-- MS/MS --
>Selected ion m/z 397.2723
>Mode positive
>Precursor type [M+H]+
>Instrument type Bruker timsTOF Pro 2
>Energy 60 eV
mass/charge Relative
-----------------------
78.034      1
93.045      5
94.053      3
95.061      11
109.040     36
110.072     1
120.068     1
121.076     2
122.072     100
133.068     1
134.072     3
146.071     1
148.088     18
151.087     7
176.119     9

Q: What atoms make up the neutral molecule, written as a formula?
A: C22H32N6O
Q: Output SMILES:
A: Cc1ccc(N2CCC(N(CC3CC3)C(=O)c3cc(C)n(C(C)C)n3)CC2)nn1
